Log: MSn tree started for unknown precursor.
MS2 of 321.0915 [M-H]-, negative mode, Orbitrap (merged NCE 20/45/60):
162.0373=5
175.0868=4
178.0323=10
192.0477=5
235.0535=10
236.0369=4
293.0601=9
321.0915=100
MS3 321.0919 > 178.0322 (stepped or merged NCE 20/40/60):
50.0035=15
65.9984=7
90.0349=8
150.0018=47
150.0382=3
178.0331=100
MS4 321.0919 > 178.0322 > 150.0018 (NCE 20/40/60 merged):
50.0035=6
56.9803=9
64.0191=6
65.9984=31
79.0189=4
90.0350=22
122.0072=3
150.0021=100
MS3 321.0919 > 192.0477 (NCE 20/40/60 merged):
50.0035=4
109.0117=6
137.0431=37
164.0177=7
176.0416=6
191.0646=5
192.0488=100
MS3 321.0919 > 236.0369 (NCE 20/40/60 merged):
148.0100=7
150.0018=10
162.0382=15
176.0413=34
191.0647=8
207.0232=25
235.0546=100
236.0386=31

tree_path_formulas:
C15H17N2O4S- -(C6H9NO3)-> C9H8NOS- -(C2H4)-> C7H4NOS-
C15H17N2O4S- -(C5H7NO3)-> C10H10NOS-
Assigned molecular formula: C15H18N2O4S
What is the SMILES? CNC(=O)c1c(NC(=O)C2=COCCO2)sc2c1CCCC2
